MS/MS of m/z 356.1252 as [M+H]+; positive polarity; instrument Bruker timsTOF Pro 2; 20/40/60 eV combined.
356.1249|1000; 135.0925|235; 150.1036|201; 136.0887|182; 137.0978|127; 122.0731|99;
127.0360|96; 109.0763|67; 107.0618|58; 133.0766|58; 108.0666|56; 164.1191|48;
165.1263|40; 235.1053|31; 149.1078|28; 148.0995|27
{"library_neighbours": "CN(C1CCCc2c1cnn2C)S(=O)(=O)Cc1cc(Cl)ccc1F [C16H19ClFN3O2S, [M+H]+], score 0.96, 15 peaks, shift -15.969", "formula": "C16H19F2N3O2S", "fragments": "127.0360 C7H5F2+, 109.0763 C6H9N2+, 108.0666 C6H8N2+", "smiles": "CN(C1CCCc2c1cnn2C)S(=O)(=O)Cc1c(F)cccc1F"}
